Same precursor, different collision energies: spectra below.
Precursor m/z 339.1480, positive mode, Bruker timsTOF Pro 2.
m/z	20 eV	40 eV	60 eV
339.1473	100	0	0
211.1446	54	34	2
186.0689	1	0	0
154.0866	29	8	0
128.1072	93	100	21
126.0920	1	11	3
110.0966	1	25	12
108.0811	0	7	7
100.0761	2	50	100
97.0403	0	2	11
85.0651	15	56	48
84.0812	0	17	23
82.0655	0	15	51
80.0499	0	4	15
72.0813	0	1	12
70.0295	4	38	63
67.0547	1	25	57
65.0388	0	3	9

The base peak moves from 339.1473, C17H24ClN2O3+, at the lowest energy to 100.0761, C5H10NO+, at the highest.
1. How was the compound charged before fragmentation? [M+H]+
2. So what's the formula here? C17H23ClN2O3
3. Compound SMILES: CC(CNC(=O)N1CCOC2(CCC2)C1)Oc1ccc(Cl)cc1
